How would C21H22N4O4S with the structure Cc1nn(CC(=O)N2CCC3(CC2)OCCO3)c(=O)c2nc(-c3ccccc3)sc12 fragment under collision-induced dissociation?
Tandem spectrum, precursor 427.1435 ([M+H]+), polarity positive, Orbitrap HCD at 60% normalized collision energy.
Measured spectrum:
83.0487: 12 | 228.0351: 16
229.0423: 13 | 256.0534: 100
